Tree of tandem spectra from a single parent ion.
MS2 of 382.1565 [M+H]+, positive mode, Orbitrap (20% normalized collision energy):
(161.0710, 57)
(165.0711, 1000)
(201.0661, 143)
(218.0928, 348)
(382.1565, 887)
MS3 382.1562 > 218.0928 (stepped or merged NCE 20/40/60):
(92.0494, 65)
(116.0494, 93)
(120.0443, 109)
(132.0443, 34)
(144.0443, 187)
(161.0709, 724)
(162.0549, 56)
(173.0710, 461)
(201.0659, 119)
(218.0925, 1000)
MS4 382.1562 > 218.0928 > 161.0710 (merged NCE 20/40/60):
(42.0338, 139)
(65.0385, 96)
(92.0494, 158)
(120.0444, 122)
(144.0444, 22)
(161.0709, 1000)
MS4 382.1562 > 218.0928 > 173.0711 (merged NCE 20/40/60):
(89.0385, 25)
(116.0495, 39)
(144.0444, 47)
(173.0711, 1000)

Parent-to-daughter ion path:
C21H21FN3O3+ -(C10H9FO)-> C11H12N3O2+ -(C2H3NO)-> C9H9N2O+
C21H21FN3O3+ -(C10H9FO)-> C11H12N3O2+ -(CH3NO)-> C10H9N2O+
Question: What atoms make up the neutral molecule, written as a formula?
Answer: C21H20FN3O3
Question: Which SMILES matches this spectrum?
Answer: c12cc(F)c(OC)cc1C(NC(=O)Cn1c(C)nc3ccccc3c1=O)CC2
